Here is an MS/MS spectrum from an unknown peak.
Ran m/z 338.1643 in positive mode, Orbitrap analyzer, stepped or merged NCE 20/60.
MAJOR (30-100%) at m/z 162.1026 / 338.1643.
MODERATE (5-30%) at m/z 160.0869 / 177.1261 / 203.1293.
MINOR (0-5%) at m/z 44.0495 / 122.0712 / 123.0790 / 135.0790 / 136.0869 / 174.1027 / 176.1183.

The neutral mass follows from [M+H]+ as 338.1643 - 1.0073 = 337.1570 Da.
17 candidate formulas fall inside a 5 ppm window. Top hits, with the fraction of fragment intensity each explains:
C15H23N5O2S -0.7 ppm, 100%
C13H17F2N9 -1.4 ppm, 100%
C23H19N3 -2.6 ppm, 91%
C17H24ClN3O2 +3.9 ppm, 91%
C13H17F2N9 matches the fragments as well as C15H23N5O2S; still, the formula is C15H23N5O2S (-0.7 ppm, RDBE 7).
The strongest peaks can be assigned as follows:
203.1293 C11H15N4+, loss of C4H9NO2S
177.1261 C10H15N3+, loss of C5H9N2O2S
162.1026 C9H12N3+, loss of C6H12N2O2S
160.0869 C9H10N3+, loss of C6H14N2O2S
135.0790 C7H9N3+, loss of C8H15N2O2S
44.0495 C2H6N+, loss of C13H18N4O2S
Result: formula C15H23N5O2S, SMILES Cc1cc(N2CC3CN(S(=O)(=O)N4CCCC4)CC3C2)ncn1
